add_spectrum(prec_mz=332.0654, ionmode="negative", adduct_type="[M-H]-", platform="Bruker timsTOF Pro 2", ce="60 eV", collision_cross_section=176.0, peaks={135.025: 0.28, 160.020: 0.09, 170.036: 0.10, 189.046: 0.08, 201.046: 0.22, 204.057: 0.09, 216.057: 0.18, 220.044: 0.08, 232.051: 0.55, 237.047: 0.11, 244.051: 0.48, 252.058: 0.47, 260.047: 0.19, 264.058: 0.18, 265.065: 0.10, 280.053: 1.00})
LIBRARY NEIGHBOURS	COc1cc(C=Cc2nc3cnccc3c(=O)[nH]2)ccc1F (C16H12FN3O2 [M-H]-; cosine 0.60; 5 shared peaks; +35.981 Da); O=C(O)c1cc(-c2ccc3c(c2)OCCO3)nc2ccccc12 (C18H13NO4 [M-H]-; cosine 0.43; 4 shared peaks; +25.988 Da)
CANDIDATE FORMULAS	C16H10F3N3O2 (+0.5 ppm), C9H16FNO11 (+5.8 ppm), C13H19NO5S2 (+6.6 ppm); 83 CHNOPSFCl formulas within 10 ppm
FORMULA	C16H10F3N3O2
RDBE	12
GROUPS	benzene ring; pyridine; pyrimidine; aryl fluoride
SMILES	n1c(C=Cc2ccc(OC(F)F)c(F)c2)[nH]c(=O)c2ccncc12
